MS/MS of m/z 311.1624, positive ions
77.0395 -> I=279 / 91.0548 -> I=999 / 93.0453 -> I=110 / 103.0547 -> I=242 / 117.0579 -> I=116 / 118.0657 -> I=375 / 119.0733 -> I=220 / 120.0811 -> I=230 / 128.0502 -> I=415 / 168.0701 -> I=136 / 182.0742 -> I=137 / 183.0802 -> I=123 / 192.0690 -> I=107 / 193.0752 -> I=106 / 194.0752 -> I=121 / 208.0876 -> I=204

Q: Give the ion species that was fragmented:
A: [M+H]+
Q: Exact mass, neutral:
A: 310.1542
Q: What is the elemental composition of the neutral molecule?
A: C16H18N6O
Q: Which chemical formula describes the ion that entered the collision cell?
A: C16H19N6O+
Q: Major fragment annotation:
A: 128.0502 C9H6N+, 118.0657 C8H8N+, 91.0548 C7H7+
Q: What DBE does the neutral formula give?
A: 11
Q: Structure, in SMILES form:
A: CN(C)CCc1ccc(NC(=O)c2cccn3nnnc23)cc1
Q: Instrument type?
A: Bruker timsTOF Pro 2
Q: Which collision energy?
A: 60 eV
Q: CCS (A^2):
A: 179.1
